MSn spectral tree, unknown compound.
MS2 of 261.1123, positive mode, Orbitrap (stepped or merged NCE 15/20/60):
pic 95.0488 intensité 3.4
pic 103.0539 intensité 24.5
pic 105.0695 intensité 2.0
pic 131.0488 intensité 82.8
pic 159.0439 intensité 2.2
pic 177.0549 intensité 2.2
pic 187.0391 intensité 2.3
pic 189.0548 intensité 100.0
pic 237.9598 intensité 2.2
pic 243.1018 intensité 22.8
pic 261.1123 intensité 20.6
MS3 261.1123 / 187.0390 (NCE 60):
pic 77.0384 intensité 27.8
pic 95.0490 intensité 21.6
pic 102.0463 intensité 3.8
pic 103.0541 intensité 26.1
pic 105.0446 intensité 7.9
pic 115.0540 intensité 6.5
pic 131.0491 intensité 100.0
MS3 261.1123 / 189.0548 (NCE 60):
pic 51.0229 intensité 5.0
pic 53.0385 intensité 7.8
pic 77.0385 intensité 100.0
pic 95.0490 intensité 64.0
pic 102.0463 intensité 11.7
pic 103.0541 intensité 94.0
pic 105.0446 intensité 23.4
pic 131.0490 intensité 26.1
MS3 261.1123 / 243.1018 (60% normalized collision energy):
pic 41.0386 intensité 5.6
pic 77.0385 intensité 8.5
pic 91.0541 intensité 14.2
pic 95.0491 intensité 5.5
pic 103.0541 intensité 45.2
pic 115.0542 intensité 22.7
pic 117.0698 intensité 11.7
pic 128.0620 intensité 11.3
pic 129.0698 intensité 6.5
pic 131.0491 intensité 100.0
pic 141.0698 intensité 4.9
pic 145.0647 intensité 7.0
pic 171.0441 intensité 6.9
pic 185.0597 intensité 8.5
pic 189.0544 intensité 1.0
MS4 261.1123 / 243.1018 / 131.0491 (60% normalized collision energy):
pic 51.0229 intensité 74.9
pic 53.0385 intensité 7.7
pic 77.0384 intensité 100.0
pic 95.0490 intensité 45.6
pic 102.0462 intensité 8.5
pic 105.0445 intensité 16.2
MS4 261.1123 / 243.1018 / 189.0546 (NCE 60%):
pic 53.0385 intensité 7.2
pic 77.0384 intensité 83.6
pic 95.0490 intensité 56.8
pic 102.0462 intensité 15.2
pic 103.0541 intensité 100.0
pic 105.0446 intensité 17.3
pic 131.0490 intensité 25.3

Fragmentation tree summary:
C15H17O4+, minus C4H10O gives C11H7O3+
C15H17O4+, minus C4H8O gives C11H9O3+
C15H17O4+, minus H2O gives C15H15O3+, minus C6H8O2 gives C9H7O+
C15H17O4+, minus H2O gives C15H15O3+, minus C4H6 gives C11H9O3+
What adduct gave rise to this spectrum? [M+H-H2O]+. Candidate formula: C15H18O5. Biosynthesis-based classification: Shikimates and Phenylpropanoids; Coumarins. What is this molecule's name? Meranzin. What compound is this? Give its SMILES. c1(OC)ccc2ccc(=O)oc2c1CC(O)C(C)(C)O.
